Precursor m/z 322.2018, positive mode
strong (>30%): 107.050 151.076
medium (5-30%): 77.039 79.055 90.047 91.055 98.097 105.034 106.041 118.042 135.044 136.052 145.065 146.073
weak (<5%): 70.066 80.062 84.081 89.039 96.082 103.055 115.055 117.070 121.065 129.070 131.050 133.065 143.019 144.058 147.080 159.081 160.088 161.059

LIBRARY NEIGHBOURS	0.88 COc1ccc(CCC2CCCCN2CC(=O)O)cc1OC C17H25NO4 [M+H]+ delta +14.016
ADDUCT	[M+H]+
NEUTRAL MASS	321.1940
FORMULA	C18H27NO4
SMILES	COc1ccc(CCC2CCCCN2CCC(=O)O)cc1OC
INSTRUMENT	Bruker timsTOF Pro 2
COLLISION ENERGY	60 eV
CCS	172.6
